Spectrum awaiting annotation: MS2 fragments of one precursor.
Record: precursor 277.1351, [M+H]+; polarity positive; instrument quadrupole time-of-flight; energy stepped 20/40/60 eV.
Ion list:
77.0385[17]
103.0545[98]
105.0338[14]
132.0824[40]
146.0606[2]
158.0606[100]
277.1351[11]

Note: [M+H]+ assumed; M = 277.1351 - 1.0073 = 276.1278 Da.
formula_candidates=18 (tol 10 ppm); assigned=C15H17FN2O2; error=+1.5 ppm; rdbe=8
With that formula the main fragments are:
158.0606 C10H8NO+, loss of C5H10FNO
132.0824 C6H11FNO+, loss of C9H7NO
77.0385 C6H5+, loss of C9H13FN2O2; phenyl
Observed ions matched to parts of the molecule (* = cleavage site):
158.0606 *Cc1ncc(-c2ccccc2)o1
132.0824 *CN1CC(F)CC1CO
77.0385 *c1ccccc1
In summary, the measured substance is OCC1CC(F)CN1Cc1ncc(-c2ccccc2)o1, of composition C15H17FN2O2.
